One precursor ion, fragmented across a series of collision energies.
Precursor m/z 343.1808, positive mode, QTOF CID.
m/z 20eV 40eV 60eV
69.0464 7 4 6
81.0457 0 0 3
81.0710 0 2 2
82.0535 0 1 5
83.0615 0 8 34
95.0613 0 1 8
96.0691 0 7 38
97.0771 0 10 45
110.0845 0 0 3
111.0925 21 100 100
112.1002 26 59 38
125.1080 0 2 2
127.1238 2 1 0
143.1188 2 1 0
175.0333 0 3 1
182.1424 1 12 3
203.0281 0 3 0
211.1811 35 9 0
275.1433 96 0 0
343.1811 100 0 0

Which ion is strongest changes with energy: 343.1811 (C15H27N4O3S+) at the low end, 111.0925 (C6H11N2+) at the high end.
adduct	[M+H]+
fragments	275.1433 C12H23N2O3S+; 112.1002 C6H12N2+; 111.0925 C6H11N2+; 97.0771 C5H9N2+; 96.0691 C5H8N2+; 83.0615 C4H7N2+
formula	C15H26N4O3S
smiles	CCN1CCN(S(=O)(=O)CCC2CCCO2)CC1c1ncc[nH]1
